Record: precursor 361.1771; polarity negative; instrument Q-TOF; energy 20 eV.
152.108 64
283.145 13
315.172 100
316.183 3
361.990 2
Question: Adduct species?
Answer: [M+HCOO]-
Question: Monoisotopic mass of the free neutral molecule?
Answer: 316.1787
Question: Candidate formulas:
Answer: C18H24N2O3 (+0.6 ppm), C16H26F2N2S (+1.3 ppm), C15H25FN2O4 (-3.0 ppm), C17H29ClO3 (-5.1 ppm); 24 CHNOPSFCl formulas within 10 ppm
Question: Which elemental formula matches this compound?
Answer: C18H24N2O3
Question: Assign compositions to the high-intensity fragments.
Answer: 315.172 C18H23N2O3-; 283.145 C17H19N2O2-; 152.108 C9H14NO-
Question: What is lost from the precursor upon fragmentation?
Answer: CH2O2 (formic acid from the adduct) to 315.172
Question: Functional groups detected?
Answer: ester; amide; methoxy; pyridine
Question: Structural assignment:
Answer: N(C(=O)CC1CC2CCC1C2)C(CC(=O)OC)c1ccncc1
